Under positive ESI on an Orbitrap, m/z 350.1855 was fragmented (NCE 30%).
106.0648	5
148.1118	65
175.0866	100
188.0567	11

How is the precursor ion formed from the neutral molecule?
[M+H]+
Identify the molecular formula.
C21H23N3O2
Main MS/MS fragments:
175.0866 C10H11N2O+, 148.1118 C10H14N+, 106.0648 C7H8N+
What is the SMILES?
CC1CCc2ccccc2N1C(=O)CNc1ccc2c(c1)C(=O)NCC2
